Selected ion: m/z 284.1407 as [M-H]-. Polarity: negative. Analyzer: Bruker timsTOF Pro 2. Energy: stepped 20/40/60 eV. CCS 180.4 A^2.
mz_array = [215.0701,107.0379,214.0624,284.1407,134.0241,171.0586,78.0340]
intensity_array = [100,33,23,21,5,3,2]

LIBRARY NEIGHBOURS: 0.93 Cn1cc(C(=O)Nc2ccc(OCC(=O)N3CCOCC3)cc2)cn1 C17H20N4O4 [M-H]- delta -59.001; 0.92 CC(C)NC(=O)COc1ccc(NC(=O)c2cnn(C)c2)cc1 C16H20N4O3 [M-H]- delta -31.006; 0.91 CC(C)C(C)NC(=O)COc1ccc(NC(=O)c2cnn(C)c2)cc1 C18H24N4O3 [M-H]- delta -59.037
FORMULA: C16H19N3O2
GROUPS: amide; benzene ring; pyrazole
SMILES: Cn1cc(C(=O)Nc2ccc(OC3CCCC3)cc2)cn1
